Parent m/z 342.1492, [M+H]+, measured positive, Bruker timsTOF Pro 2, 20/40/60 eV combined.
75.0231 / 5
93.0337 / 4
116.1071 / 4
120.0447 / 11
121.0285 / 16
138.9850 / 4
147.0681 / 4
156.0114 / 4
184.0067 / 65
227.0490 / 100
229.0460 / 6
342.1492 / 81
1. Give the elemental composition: C15H23N3O4S
2. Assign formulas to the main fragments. 227.0490 C9H11N2O3S+, 184.0067 C7H6NO3S+, 120.0447 C7H6NO+, 93.0337 C6H5O+, 75.0231 C6H3+
3. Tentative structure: CC1(C)COCCN1CCNC(=O)c1ccc(S(N)(=O)=O)cc1
